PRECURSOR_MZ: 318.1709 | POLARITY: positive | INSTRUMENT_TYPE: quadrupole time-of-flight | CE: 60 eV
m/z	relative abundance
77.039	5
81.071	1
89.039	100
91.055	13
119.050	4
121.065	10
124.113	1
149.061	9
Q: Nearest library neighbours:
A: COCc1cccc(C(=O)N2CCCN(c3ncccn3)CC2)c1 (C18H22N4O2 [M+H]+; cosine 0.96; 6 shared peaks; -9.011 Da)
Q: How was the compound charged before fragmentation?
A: [M+H]+
Q: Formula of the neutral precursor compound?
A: C18H23NO4
Q: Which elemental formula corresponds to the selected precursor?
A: C18H24NO4+
Q: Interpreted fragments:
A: 149.061 C9H9O2+; 121.065 C8H9O+; 119.050 C8H7O+; 91.055 C7H7+; 89.039 C7H5+; 77.039 C6H5+
Q: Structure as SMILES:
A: c1(C(=O)N2C(C(=O)O)CC3CCCCC32)cccc(COC)c1
